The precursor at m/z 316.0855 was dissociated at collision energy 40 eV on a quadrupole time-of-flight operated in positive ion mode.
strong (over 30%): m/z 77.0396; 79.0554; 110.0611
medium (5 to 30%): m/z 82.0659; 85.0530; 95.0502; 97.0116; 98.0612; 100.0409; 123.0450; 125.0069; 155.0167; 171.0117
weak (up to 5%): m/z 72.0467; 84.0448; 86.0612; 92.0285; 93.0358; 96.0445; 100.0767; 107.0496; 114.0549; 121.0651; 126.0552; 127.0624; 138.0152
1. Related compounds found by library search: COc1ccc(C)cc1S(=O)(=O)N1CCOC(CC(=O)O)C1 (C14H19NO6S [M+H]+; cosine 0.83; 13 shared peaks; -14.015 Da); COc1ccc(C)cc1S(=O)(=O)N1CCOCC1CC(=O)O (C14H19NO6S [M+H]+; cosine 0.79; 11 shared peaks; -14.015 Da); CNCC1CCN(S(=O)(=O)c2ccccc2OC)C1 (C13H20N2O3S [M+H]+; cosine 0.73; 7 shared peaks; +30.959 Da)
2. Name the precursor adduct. [M+H]+
3. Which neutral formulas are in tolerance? C8H16Cl2FN7O (+1.5 ppm), C13H17NO6S (+1.8 ppm), C13H18Cl2F3N (+4.4 ppm), C12H12F3N5S (+5.3 ppm), C19H10FN3O (-8.1 ppm); 56 CHNOPSFCl formulas within 10 ppm
4. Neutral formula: C13H17NO6S
5. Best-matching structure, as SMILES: COc1ccccc1S(=O)(=O)N1CCOC(CC(=O)O)C1
